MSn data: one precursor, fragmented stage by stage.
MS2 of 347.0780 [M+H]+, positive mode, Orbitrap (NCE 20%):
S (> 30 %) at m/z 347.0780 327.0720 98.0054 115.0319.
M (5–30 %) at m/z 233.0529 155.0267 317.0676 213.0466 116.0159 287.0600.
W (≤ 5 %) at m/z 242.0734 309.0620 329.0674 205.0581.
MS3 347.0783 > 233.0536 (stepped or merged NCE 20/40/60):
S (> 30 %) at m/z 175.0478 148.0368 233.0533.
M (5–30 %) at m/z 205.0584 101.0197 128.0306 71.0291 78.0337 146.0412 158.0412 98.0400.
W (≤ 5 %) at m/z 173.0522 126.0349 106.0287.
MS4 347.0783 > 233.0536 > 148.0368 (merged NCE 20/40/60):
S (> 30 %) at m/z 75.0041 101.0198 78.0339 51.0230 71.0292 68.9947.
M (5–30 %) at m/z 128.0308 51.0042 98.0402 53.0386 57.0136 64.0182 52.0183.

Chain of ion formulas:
C13H14F3N4O2S+ -(C4H6N2S)-> C9H8F3N2O2+
{"formula": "C13H13F3N4O2S", "smiles": "O=C(Cn1nc(C(F)(F)F)c2c1CCOC2)NCc1nccs1", "name": "N-[(1,3-thiazol-2-yl)methyl]-2-[3-(trifluoromethyl)-1H,4H,6H,7H-pyrano[4,3-c]pyrazol-1-yl]acetamide"}
